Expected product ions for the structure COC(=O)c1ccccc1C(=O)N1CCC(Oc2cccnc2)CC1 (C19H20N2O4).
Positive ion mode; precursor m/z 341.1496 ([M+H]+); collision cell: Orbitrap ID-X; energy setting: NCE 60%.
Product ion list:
95.049 (3) (C6H7O+)
96.044 (22) (C5H6NO+)
133.028 (14) (C8H5O2+)
135.044 (11) (C8H7O2+)
160.039 (8) (C9H6NO2+)
163.039 (100) (C9H7O3+)
